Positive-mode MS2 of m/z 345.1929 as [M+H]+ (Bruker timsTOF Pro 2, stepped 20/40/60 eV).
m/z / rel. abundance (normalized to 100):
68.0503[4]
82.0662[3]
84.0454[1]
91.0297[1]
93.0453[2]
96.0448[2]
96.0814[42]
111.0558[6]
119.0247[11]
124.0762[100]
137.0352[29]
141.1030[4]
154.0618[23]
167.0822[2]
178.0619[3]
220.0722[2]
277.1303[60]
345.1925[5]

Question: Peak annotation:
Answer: 277.1303 C13H17N4O3+, 124.0762 C7H10NO+, 96.0814 C6H10N+
Question: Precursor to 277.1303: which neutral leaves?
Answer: C5H8
Question: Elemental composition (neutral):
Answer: C18H24N4O3
Question: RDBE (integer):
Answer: 9
Question: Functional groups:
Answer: lactam; urea; pyridine
Question: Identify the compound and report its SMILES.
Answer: O=C(Nc1ccc(OC2CCCC2)nc1)NC1CC(=O)N(C2CC2)C1
